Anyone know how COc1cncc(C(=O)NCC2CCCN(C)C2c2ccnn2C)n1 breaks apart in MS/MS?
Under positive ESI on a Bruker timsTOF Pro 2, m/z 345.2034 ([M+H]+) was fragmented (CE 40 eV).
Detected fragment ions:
83.061 : 57 [C4H7N2+] / 94.066 : 44 [C6H8N+] / 95.061 : 248 [C5H7N2+] / 96.082 : 86 [C6H10N+] / 97.089 : 117 [C6H11N+] / 109.040 : 653 [C5H5N2O+] / 109.077 : 47 [C6H9N2+] / 110.097 : 999 [C7H12N+] / 120.082 : 49 [C8H10N+] / 133.077 : 154 [C8H9N2+] / 135.093 : 276 [C8H11N2+] / 137.035 : 170 [C6H5N2O2+] / 146.085 : 97 [C9H10N2+] / 149.108 : 400 [C9H13N2+] / 161.108 : 638 [C10H13N2+] / 166.062 : 53 [C7H8N3O2+] / 180.151 : 101 [C10H18N3+] / 192.150 : 122 [C11H18N3+] / 286.167 : 41 [C15H20N5O+] / 314.162 : 114 [C16H20N5O2+]
Collision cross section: 186.5
